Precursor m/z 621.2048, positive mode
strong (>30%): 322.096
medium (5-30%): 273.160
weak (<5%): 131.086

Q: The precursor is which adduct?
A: [2M+Na]+
Q: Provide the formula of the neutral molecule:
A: C16H14FN3O2
Q: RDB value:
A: 11
Q: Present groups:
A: amide; lactam; benzene ring; pyridine; aryl fluoride
Q: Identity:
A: N-[1-(2-fluorophenyl)-2-oxopyrrolidin-3-yl]pyridine-2-carboxamide
Q: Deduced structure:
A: O=C(NC1CCN(c2ccccc2F)C1=O)c1ccccn1
Q: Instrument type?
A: Bruker timsTOF Pro 2
Q: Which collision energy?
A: 20/40/60 eV combined
Q: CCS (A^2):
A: 241.0
